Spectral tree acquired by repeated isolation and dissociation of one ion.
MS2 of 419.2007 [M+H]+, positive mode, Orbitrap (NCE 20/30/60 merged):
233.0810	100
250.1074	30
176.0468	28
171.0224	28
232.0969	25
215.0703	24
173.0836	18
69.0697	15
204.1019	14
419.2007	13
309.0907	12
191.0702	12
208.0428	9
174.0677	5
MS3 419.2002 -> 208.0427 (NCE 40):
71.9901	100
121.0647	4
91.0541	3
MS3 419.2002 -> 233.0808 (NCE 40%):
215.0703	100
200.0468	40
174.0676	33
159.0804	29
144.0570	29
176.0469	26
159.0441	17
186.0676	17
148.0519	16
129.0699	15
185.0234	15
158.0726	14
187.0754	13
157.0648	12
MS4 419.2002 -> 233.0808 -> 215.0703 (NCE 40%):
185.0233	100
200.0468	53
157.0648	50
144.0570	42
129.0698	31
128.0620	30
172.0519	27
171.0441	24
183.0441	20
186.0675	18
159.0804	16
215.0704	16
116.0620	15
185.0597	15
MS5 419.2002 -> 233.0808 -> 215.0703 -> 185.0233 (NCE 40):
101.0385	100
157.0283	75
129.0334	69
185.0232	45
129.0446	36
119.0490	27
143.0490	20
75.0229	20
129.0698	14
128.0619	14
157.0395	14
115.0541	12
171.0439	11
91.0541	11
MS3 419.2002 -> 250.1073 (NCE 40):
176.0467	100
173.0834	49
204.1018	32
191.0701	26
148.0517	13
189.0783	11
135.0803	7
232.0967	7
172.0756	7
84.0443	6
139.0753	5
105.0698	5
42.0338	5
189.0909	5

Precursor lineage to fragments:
C22H31N2O4S+ -(C12H21NO2)-> C10H10NO2S+
C22H31N2O4S+ -(C9H18N2S)-> C13H13O4+ -(H2O)-> C13H11O3+ -(C2H6)-> C11H5O3+
C22H31N2O4S+ -(C9H15NS)-> C13H16NO4+
Identify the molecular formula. C22H30N2O4S. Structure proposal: COc1ccc(OC)c(C2NC(=S)NC(C)=C2C(=O)OC2CCC(C)C(C)C2)c1.
